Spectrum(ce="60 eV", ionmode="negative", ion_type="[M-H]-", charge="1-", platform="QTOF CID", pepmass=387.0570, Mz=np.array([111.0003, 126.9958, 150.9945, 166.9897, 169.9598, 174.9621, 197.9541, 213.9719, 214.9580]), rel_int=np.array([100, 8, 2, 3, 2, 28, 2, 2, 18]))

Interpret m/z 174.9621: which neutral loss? C13H12N2O
Which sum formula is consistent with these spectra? C19H17ClN2O3S
Hydrogen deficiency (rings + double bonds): 12
What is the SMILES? O=S(=O)(Cc1nc(C2CCCc3ccccc32)no1)c1ccc(Cl)cc1
